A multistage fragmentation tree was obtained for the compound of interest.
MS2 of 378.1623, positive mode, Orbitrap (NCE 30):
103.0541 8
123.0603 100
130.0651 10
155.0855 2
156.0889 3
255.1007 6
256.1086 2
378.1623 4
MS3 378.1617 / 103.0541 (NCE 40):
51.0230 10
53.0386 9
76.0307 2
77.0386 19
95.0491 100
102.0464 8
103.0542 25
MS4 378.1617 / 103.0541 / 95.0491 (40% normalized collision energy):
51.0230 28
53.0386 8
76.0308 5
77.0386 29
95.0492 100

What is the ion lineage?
C22H21FN3O2+, minus C14H14FN3O2 gives C8H7+
{"adduct": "[M+H]+", "formula": "C22H20FN3O2", "class": "Carboxylic acids and derivatives / Amino acids, peptides, and analogues", "smiles": "Cc1[nH]c2ccccc2c1C1=C(NCCc2ccc(F)cc2)C(=O)N(C)C1=O", "name": "IM-12"}
